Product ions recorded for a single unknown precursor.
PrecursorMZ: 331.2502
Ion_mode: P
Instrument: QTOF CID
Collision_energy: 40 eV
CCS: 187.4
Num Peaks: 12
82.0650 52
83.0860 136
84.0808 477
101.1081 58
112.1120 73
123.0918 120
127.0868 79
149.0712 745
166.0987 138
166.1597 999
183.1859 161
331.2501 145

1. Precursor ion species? [M+H]+
2. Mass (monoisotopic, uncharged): 330.2420
3. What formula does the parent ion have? C19H31N4O+
4. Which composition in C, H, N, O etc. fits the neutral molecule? C19H30N4O
5. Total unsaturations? 7
6. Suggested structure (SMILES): C(=O)(Nc1ccc(C)nc1C)NC1CCN(C2CCCCC2)CC1
